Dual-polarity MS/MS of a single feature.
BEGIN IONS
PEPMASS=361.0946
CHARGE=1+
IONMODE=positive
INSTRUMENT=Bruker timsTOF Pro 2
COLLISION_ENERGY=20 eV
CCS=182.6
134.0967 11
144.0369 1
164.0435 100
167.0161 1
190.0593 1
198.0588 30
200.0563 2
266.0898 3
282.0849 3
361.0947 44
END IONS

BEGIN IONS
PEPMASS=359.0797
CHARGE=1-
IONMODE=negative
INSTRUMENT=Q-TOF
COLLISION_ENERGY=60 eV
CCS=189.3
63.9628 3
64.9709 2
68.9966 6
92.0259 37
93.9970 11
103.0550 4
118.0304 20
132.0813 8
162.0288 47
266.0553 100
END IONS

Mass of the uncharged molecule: 360.0873 from 361.0946 as [M+H]+; 360.0870 from 359.0797 as [M-H]-.
Elemental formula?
C14H15F3N4O2S
Annotated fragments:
from the [M-H]- precursor, 162.0288 C5H3F3N3-; 103.0550 C8H7-; 93.9970 CH4NO2S-; 92.0259 C4H2N3-; 68.9966 CF3-
Write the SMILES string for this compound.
CNS(=O)(=O)c1ccc(C(C)Nc2nccc(C(F)(F)F)n2)cc1
